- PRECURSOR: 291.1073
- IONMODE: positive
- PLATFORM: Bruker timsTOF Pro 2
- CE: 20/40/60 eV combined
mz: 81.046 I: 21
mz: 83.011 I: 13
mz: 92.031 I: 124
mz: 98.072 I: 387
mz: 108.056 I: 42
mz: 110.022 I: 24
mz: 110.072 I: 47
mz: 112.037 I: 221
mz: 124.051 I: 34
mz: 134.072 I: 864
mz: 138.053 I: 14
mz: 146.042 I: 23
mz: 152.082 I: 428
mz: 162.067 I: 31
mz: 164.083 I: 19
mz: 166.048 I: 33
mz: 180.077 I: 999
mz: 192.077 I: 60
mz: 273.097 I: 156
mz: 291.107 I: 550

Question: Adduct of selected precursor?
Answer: [M+H]+
Question: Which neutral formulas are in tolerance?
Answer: C12H17F2N2O2P (+1.6 ppm), C11H13F3N4O2 (+3.3 ppm), C9H19FO9 (-4.4 ppm), C6H14ClF3N8 (+6.3 ppm), C14H20F2S2 (+8.9 ppm); 35 CHNOPSFCl formulas within 10 ppm
Question: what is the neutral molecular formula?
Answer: C11H13F3N4O2
Question: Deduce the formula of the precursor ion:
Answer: C11H14F3N4O2+
Question: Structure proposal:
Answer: Cc1cc(NC(=O)C2CC(=O)N(CC(F)(F)F)C2)[nH]n1
Question: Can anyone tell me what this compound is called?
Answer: N-(3-methyl-1H-pyrazol-5-yl)-5-oxo-1-(2,2,2-trifluoroethyl)pyrrolidine-3-carboxamide
